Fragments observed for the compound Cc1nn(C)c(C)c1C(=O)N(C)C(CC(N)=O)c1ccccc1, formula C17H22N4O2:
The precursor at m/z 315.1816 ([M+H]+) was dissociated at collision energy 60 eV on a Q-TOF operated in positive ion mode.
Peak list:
s (over 30%)	137.0714 [C7H9N2O+]
m (5 to 30%)	79.0548 [C6H7+]; 105.0702 [C8H9+]
w (up to 5%)	77.0390 [C6H5+]; 81.0705; 103.0547 [C8H7+]; 106.0655; 111.0920 [C6H11N2+]
CCS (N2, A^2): 173.2
